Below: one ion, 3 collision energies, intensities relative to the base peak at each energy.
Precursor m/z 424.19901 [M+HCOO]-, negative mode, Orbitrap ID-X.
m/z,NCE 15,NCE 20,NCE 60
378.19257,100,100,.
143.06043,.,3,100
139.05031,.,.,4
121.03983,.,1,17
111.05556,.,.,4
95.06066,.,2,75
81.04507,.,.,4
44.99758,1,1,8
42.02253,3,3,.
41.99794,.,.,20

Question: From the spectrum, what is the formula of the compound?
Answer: C21H25N5O2
Question: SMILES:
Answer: Cc1cc(CC(=O)NC2CC(Cn3ccnc3-c3ccccc3)CC2O)n[nH]1
